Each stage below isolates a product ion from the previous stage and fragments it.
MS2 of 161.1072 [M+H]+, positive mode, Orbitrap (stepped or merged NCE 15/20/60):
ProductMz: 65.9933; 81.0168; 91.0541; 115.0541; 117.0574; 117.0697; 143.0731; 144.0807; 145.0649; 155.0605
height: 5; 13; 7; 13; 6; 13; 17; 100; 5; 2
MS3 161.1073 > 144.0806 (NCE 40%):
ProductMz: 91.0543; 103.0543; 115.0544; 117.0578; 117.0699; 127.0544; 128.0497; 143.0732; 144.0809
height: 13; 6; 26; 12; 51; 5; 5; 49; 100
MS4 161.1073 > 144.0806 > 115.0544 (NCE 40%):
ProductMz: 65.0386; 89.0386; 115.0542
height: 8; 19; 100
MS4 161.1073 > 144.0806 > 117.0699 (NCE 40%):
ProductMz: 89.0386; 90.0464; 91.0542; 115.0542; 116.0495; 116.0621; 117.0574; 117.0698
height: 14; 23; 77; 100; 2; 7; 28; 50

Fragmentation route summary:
C10H13N2+ -(H3N)-> C10H10N+ -(CH3N)-> C9H7+
C10H13N2+ -(H3N)-> C10H10N+ -(CHN)-> C9H9+
{"formula": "C10H12N2", "class": "Organoheterocyclic compounds > Indoles and derivatives > Tryptamines and derivatives", "smiles": "NCCc1c[nH]c2ccccc12", "name": "tryptamine", "reported_from": "Catharanthus roseus, Tabernaemontana divaricata and others"}
